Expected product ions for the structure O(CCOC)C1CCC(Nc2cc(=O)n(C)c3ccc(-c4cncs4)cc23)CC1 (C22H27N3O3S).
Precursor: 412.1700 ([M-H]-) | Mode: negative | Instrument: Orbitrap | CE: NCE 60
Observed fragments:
282.0700 100 C15H12N3OS-
267.0452 61
256.0551 53 C13H10N3OS-
214.0445 52 C11H8N3S-
